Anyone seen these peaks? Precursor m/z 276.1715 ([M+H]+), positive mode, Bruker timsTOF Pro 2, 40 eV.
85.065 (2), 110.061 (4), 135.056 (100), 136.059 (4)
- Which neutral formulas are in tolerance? C8H21N9S (+0.6 ppm), C13H26NO3P (-2.9 ppm), C15H21N3O2 (+3.1 ppm), C14H26ClNO2 (-3.6 ppm), C8H18FN9O (+8.7 ppm); 9 CHNOPSFCl formulas within 10 ppm
- Give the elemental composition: C15H21N3O2
- What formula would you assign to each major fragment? 135.056 C7H7N2O+; 110.061 C6H8NO+
- Proposed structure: C1C(C)OC2(CCC2)CN1C(=O)Nc1ccncc1C
